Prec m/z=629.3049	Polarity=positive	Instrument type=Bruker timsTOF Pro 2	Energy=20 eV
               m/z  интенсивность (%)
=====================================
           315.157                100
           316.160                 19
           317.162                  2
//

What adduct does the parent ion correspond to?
[2M+H]+
Which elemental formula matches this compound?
C15H18N6O2
